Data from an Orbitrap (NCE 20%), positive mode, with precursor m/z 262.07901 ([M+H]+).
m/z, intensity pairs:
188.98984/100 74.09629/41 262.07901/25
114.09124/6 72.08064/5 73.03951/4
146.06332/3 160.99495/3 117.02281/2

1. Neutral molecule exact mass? 261.0718
2. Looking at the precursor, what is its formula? C8H16N5OS2+
3. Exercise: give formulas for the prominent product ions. 188.98984 C4H5N4OS2+, 146.06332 C6H12NOS+, 114.09124 C6H12NO+, 74.09629 C4H12N+, 72.08064 C4H10N+
4. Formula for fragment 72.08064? C4H10N+
5. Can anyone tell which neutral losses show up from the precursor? C4H11N (diethylamine) to 188.98984
6. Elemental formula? C8H15N5OS2
7. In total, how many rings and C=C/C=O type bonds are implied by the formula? 4
8. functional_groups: amide, thioether
9. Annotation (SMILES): CCN(CC)C(=O)CSc1n[nH]c(=S)n1N
